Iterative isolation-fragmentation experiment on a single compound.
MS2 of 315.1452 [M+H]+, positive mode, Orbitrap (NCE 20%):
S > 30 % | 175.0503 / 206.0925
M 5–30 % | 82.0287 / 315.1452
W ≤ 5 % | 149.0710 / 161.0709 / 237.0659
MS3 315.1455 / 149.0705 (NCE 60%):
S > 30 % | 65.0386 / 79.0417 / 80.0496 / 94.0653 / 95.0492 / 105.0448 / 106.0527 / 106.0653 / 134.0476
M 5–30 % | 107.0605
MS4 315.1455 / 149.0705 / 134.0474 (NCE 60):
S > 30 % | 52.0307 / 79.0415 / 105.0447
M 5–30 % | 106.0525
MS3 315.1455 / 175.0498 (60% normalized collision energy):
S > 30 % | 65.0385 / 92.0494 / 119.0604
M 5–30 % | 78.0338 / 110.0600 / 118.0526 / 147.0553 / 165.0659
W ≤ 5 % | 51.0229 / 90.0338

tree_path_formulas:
C16H19N4O3+, minus C8H10N2O2 gives C8H9N2O+, minus CH3 gives C7H6N2O+
C16H19N4O3+, minus C7H12N2O gives C9H7N2O2+
Q: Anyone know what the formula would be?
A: C16H18N4O3
Q: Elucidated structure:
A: CCc1nocc1CN(C)C(=O)c1ccc2[nH]c(=O)n(C)c2c1
